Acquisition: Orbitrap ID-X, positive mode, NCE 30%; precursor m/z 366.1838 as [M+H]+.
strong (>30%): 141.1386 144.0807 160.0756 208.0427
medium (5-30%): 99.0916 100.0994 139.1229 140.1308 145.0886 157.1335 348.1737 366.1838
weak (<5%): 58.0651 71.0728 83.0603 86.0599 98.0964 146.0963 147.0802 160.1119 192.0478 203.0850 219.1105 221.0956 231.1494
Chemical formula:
C18H27N3O3S
Deduced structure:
C(N1CCN(S(=O)(=O)c2c(C)n(C)c3ccccc23)CC1)C(C)(C)O
